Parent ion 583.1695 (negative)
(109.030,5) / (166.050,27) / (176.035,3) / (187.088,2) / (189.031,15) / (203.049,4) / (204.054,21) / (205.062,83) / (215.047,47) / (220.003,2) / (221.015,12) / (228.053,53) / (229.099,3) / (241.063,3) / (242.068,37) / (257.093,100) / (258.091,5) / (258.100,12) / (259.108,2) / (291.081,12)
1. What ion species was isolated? [2M-H]-
2. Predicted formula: C14H16N2O3S
3. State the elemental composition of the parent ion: C28H31N4O6S2-
4. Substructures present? amide, phenol, benzene ring, thiazole
5. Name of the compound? N-[(5-ethyl-1,3-thiazol-2-yl)methyl]-3,5-dihydroxy-N-methylbenzamide
6. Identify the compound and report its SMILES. CCc1cnc(CN(C)C(=O)c2cc(O)cc(O)c2)s1
7. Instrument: Bruker timsTOF Pro 2
8. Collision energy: 60 eV
9. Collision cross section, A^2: 240.4
